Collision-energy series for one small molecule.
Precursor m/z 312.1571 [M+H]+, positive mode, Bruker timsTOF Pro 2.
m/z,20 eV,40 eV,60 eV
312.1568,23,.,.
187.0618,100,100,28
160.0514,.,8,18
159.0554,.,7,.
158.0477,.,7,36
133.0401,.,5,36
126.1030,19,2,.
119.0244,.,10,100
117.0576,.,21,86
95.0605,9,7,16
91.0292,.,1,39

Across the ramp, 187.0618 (C9H7N4O+) is the base peak at the low end and 119.0244 (C6H3N2O+) at the high end.
- Give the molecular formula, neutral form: C15H17N7O
- Suggested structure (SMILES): CN(Cc1cnn(C)c1)C(=O)Nc1ccc(-n2cccn2)nc1
